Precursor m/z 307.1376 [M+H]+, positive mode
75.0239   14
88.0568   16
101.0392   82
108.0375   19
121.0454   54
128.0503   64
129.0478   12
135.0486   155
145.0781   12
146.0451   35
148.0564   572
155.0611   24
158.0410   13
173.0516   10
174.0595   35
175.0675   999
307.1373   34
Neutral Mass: 306.1292
Formula: C15H16F2N4O
Rdbe: 9
Smiles: C1(F)CC(C(N)=O)N(Cc2ccnn2-c2ccc(F)cc2)C1
Instrument: Bruker timsTOF Pro 2
Collision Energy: 20/40/60 eV combined
Ccs: 164.8
